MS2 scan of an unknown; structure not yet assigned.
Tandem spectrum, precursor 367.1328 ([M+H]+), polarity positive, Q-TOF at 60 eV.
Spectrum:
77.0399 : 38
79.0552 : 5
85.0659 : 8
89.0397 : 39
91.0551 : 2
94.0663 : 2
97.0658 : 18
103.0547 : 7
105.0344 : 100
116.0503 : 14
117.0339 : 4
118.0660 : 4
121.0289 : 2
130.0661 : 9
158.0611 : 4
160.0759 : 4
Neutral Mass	366.1249
Precursor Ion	C17H23N2O5S+
Fragments	160.0759 C10H10NO+, 130.0661 C9H8N+, 118.0660 C8H8N+, 116.0503 C8H6N+, 97.0658 C6H9O+, 85.0659 C5H9O+, 79.0552 C6H7+, 77.0399 C6H5+
Diagnostic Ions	77.0399 = phenyl
Formula	C17H22N2O5S
Rdbe	8
Groups	methoxy, sulfonamide, benzene ring
Name	N-{[2-(methoxymethyl)oxolan-2-yl]methyl}-2-methyl-5-phenyl-1,3-oxazole-4-sulfonamide
Smiles	COCC1(CNS(=O)(=O)c2nc(C)oc2-c2ccccc2)CCCO1
